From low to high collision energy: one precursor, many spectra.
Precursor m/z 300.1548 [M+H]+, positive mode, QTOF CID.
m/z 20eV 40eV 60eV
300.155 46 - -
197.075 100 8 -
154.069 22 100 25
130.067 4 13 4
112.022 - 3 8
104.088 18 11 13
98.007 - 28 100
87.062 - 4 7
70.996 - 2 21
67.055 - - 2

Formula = C14H22FN3OS
Smiles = CC(C)(C)c1nc(CNC(=O)N2CCCC2CF)cs1
Name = N-[(2-tert-butyl-1,3-thiazol-4-yl)methyl]-2-(fluoromethyl)pyrrolidine-1-carboxamide
